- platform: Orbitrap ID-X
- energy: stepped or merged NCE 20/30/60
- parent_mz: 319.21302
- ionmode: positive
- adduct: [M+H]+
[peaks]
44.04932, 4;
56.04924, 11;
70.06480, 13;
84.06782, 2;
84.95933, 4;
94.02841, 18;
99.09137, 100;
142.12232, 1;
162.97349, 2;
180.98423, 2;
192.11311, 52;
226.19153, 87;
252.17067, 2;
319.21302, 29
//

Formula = C17H26N4O2
Rdbe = 7
Groups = amide, tertiary amine, piperidine, piperazine
Smiles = CC1CCCCN1C(=O)CN1CCN(C(=O)c2ccc[nH]2)CC1
